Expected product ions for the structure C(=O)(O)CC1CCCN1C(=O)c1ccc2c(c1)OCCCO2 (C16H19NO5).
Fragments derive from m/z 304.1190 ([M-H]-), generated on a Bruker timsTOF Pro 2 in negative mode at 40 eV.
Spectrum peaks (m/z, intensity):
260.130 41
204.104 3
192.067 12
174.055 4
149.060 100
121.029 4
108.022 13
105.035 5
